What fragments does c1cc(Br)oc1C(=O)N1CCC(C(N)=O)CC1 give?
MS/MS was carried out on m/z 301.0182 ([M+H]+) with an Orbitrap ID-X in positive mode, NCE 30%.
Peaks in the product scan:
MAJOR: 172.923 255.996 283.992. MODERATE: 112.075 201.950 301.018. MINOR: 110.060 127.086.
